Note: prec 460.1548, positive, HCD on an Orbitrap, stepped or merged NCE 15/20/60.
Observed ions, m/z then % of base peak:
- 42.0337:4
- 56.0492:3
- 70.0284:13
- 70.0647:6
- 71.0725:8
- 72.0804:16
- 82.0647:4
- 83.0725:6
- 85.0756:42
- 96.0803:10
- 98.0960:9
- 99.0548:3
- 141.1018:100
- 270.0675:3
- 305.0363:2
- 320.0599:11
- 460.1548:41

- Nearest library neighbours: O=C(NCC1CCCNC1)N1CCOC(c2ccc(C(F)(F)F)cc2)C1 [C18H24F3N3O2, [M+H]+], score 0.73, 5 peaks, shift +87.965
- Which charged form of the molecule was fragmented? [M+H]+
- What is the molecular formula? C22H23ClFN5O3
- Which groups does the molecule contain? methoxy, tertiary amine, aniline nitrogen, carbamate, benzene ring, piperazine, pyrimidine
- In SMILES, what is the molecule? COc1cc2ncnc(Nc3cccc(Cl)c3F)c2cc1OC(=O)N1CCN(C)CC1C
